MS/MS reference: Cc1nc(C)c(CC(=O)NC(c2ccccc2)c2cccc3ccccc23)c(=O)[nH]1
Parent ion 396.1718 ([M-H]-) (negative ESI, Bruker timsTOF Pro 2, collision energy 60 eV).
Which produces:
- tall, above 30% of base peak: 137.072 [C7H9N2O-], 135.057 [C7H7N2O-], 163.051 [C8H7N2O2-]
- medium, 5-30%: 95.062 [C5H7N2-]
- short, below 5%: 161.060
CCS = 200.0
